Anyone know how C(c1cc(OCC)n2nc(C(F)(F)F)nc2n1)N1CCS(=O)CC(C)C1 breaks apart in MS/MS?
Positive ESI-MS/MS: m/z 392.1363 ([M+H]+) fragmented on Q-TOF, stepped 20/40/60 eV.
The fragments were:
103.0578:6 105.0375:2 189.0385:4 191.0545:4 217.0330:3 217.0680:3 218.0623:8 232.0444:2 232.0819:2 245.0647:6 246.0655:8 246.0969:2 260.0766:8 274.0917:19 288.1068:13 302.1232:4 316.1385:7 362.1259:6 374.1262:2 392.1374:100
CCS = 183.3
